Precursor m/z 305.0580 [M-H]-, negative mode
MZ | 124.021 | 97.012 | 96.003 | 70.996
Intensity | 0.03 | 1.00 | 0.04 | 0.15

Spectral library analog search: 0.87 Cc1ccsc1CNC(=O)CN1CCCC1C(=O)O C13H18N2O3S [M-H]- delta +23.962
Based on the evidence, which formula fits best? C12H13F3N2O2S
Assign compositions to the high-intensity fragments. 124.021 C6H3FNO-; 97.012 C5H5S-
Substructure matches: amide; lactam; thiophene; trifluoromethyl
SMILES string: Cc1ccsc1C(=O)NC1CC(=O)N(CC(F)(F)F)C1
Best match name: 3-methyl-N-[5-oxo-1-(2,2,2-trifluoroethyl)pyrrolidin-3-yl]thiophene-2-carboxamide
Instrument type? Bruker timsTOF Pro 2
Collision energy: 40 eV
CCS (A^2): 165.8
